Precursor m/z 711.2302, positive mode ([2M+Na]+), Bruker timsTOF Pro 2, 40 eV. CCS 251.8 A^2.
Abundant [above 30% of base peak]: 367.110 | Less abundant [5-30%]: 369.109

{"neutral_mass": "344.1195", "formula": "C18H20N2O3S"}
